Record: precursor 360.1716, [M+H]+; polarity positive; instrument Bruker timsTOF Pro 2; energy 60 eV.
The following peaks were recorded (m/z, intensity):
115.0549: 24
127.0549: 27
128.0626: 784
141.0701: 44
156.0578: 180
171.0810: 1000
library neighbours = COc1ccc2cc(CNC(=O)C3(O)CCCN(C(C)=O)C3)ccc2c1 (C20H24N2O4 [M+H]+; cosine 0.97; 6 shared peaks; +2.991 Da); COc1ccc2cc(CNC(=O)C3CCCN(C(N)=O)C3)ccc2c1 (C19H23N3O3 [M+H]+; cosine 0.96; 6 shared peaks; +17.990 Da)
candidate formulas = C15H21N9S (+0.7 ppm), C12H22FN9OS (-2.5 ppm), C22H21N3O2 (+2.6 ppm); 66 CHNOPSFCl formulas within 10 ppm
formula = C22H21N3O2
fragments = 171.0810 C12H11O+, 156.0578 C9H6N3+, 141.0701 C11H9+, 128.0626 C10H8+
rdbe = 14
smiles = COc1ccc2cc(CN(C)Cc3cc(=O)n4ccccc4n3)ccc2c1
